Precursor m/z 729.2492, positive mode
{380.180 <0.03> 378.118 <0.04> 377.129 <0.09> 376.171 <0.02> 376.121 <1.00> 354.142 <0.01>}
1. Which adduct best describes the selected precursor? [2M+Na]+
2. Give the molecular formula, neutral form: C17H23NO5S
3. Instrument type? Bruker timsTOF Pro 2
4. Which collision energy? 20 eV
5. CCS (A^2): 266.2
